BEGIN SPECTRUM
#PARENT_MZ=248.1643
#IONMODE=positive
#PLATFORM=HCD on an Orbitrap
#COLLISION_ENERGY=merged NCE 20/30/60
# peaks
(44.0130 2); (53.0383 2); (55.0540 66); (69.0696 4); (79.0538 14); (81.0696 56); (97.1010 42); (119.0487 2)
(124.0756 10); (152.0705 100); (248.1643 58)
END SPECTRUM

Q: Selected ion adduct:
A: [M+H-H2O]+
Q: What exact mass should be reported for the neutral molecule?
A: 265.1678
Q: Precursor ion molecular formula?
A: C15H22NO2+
Q: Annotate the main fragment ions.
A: 152.0705 C8H10NO2+, 97.1010 C7H13+, 81.0696 C6H9+, 79.0538 C6H7+, 55.0540 C4H7+
Q: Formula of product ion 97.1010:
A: C7H13+
Q: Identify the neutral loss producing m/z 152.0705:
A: C7H12
Q: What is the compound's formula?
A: C15H23NO3
Q: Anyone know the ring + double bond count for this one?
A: 5
Q: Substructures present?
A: carboxylic acid; amide
Q: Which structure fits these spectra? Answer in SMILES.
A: CC1CCC(NC(=O)C2CC=CCC2C(=O)O)CC1
